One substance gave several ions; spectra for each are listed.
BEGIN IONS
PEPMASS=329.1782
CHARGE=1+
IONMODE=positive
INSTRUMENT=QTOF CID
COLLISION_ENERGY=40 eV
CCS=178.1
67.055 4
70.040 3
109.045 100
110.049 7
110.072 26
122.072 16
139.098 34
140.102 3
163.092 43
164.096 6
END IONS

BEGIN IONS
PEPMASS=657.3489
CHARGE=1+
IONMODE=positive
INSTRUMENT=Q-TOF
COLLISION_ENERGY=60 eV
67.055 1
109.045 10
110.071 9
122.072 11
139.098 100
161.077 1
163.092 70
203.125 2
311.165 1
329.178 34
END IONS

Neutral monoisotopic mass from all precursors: 328.1709 from 329.1782 as [M+H]+, 328.1708 from 657.3489 as [2M+H]+.
Chemical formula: C18H21FN4O. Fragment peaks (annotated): from the [2M+H]+ precursor, 329.178 C18H22FN4O+; 163.092 C11H12F+; 139.098 C6H11N4+; 110.071 C5H8N3+; 109.045 C7H6F+. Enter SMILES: O=C(NCc1nncn1C1CC1)C1(c2cccc(F)c2)CCCC1. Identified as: N-[(4-cyclopropyl-4H-1,2,4-triazol-3-yl)methyl]-1-(3-fluorophenyl)cyclopentane-1-carboxamide.
